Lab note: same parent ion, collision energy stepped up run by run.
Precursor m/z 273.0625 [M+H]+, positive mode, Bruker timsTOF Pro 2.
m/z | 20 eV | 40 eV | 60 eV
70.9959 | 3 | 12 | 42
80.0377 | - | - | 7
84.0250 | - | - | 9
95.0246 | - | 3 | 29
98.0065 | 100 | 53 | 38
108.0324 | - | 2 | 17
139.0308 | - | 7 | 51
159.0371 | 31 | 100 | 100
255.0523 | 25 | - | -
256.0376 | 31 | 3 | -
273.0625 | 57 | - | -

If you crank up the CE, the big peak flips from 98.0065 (C4H4NS+) to 159.0371 (C6H5F2N2O+).
- What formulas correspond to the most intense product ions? 256.0376 C10H8F2N3OS+, 255.0523 C10H9F2N4S+, 159.0371 C6H5F2N2O+, 139.0308 C6H4FN2O+, 108.0324 C5H4N2O+, 98.0065 C4H4NS+, 95.0246 C4H3N2O+
- What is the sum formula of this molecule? C10H10F2N4OS
- Which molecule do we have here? 1-(2,2-difluoroethyl)-N-[(1,3-thiazol-4-yl)methyl]-1H-pyrazole-3-carboxamide
- Elucidated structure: O=C(NCc1cscn1)c1ccn(CC(F)F)n1
